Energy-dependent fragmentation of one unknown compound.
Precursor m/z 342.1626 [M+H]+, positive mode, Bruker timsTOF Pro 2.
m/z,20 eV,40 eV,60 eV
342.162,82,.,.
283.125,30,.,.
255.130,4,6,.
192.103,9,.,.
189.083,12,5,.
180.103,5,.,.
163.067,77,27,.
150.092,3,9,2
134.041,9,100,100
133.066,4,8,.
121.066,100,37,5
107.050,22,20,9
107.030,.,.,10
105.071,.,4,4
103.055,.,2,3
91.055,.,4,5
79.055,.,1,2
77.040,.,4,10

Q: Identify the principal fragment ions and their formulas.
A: 283.125 C17H16FN2O+; 189.083 C11H10FN2+; 163.067 C9H8FN2+; 134.041 C8H5FN+; 107.030 C7H4F+
Q: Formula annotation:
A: C19H20FN3O2
Q: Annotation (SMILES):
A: c1c(C#N)ccc(CN2CCCC2c2ccc(CNC(C)=O)o2)c1F
